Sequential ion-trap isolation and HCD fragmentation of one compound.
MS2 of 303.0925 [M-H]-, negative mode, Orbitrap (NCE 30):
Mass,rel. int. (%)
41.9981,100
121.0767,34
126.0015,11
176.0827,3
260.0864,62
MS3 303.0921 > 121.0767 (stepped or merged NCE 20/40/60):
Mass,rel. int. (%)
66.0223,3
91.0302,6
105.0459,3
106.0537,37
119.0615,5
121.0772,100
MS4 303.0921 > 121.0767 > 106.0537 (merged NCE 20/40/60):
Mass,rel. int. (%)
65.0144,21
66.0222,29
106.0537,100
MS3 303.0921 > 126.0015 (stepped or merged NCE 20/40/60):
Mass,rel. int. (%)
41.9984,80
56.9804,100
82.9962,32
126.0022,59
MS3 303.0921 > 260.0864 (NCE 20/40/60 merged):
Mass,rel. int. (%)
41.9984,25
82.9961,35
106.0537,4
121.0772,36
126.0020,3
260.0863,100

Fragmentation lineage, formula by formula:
C14H15N4O2S- -(C7H6N2O2S)-> C7H9N2- -(CH3)-> C6H6N2-
C14H15N4O2S- -(C9H11N3O)-> C5H4NOS-
C14H15N4O2S- -(CHNO)-> C13H14N3OS-
Formula: C14H16N4O2S
Smiles: NC(=O)c1ccc(C(=O)N2CCC(c3ncc[nH]3)CC2)s1
